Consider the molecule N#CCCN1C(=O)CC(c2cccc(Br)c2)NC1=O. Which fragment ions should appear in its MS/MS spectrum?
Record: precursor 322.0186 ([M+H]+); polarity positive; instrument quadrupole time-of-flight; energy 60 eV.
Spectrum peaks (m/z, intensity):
LARGE:
75.0244 [C6H3+] 77.0392 [C6H5+] 102.0468 [C8H6+] 180.9648 [C8H6Br+]
